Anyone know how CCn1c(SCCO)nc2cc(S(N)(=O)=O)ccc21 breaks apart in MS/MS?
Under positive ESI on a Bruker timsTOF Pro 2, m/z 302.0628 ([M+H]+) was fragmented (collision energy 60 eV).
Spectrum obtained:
> 30 % | 150.026
5–30 % | 118.053 149.018 152.022 163.034 [C8H7N2S+] 178.057 [C9H10N2S+] 230.007 [C7H8N3O2S2+]
≤ 5 % | 176.040 [C9H8N2S+]
